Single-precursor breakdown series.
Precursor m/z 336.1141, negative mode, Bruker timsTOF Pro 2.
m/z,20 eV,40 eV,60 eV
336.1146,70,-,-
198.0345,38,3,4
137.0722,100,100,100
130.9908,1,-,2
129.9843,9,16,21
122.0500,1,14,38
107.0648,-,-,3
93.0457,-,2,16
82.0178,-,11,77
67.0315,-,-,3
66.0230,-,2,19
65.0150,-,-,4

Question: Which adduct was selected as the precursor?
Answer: [M-H]-
Question: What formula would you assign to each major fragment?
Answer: 198.0345 C7H8N3O2S-, 137.0722 C7H9N2O-, 93.0457 C5H5N2-, 66.0230 C3H2N2-
Question: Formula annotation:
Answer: C14H19N5O3S
Question: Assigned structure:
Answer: CN(C)c1ncccc1OC1CCN(S(=O)(=O)c2c[nH]cn2)C1
